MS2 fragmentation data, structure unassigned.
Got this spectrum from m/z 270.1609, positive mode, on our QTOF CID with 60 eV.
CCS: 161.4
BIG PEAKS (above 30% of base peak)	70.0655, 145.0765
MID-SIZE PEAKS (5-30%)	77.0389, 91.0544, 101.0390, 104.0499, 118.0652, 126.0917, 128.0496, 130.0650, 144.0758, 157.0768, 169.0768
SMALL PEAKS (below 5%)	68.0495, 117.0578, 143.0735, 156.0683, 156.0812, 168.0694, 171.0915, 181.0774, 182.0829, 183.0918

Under [M+H]+, neutral M equals 270.1609 - 1.0073 = 269.1536 Da.
10 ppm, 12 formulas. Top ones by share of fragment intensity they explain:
C13H20FN3O2 -1.2 ppm, 38%
C16H19N3O +3.0 ppm, 97%
C14H24NO2P -3.1 ppm, 39%
C9H16FN9 +8.7 ppm, 90%
Formula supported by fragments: C16H19N3O, +3.0 ppm, RDBE 9.
Given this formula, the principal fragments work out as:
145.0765 C9H9N2+, loss of C7H11NO
130.0650 C9H8N+, loss of C7H12N2O
128.0496 C9H6N+, loss of C7H14N2O
77.0389 C6H5+, loss of C10H15N3O; phenyl
70.0655 C4H8N+, loss of C12H12N2O; pyrrolinium (proline/pyrrolidine immonium)
Fragments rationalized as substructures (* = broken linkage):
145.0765 *Nc1ccnc2ccccc12
130.0650 *c1ccnc2ccccc12
128.0496 *c1ccnc2ccccc12
70.0655 *C1CCN(*)C1
The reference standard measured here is 1-{3-[(quinolin-4-yl)amino]pyrrolidin-1-yl}propan-1-one, C16H19N3O, CCC(=O)N1CCC(Nc2ccnc3ccccc23)C1.
